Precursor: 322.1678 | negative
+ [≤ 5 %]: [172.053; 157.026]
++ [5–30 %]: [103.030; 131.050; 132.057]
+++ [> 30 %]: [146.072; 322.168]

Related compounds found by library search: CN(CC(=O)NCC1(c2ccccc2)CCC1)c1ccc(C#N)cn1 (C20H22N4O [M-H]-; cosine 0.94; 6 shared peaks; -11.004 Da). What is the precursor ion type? [M-H]-. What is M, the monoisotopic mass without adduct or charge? 323.1746. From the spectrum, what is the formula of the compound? C18H21N5O. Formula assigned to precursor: C18H20N5O-. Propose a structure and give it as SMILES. c1ccc(CNC(=O)CN(C)c2ccc(C#N)cn2)cc1N(C)C. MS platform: Bruker timsTOF Pro 2. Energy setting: 20 eV. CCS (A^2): 179.8.
